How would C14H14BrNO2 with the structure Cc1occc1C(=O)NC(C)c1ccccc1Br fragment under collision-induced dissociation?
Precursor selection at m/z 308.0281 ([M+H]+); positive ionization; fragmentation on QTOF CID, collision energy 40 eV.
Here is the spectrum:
large [30-100%]:
104.0626 [C8H8+]; 109.0289 [C6H5O2+]
medium [5-30%]:
78.0469 [C6H6+]; 83.0496 [C5H7O+]; 103.0546 [C8H7+]; 126.0555 [C6H8NO2+]; 182.9810 [C8H8Br+]
small [0-5%]:
77.0391 [C6H5+]
CCS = 157.8
